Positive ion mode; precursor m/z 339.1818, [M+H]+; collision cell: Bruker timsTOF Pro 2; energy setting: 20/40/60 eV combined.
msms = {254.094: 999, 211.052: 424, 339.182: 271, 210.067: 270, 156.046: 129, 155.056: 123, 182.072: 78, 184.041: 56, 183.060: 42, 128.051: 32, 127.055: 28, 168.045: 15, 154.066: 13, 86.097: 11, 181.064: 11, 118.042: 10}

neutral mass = 338.1743
precursor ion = C19H23N4O2+
fragments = 254.094 C14H12N3O2+; 210.067 C12H8N3O+; 182.072 C11H8N3+
formula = C19H22N4O2
smiles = CCN(CCNC(=O)c1c[nH]nc1-c1cc2ccccc2o1)C1CC1
